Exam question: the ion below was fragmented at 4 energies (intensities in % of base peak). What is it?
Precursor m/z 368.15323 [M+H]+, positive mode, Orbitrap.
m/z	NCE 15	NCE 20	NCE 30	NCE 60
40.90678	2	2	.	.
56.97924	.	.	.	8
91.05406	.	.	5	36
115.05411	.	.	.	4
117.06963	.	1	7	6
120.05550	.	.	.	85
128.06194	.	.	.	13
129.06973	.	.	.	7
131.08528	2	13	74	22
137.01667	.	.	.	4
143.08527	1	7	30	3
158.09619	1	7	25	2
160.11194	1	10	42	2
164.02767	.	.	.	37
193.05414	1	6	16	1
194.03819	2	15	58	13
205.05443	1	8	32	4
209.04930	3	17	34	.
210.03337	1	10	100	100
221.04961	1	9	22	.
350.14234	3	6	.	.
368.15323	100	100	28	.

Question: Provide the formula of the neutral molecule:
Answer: C19H21N5OS
Question: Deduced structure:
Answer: Cn1cc(-c2nc(C(=O)N3CC(CN)C(c4ccccc4)C3)cs2)cn1
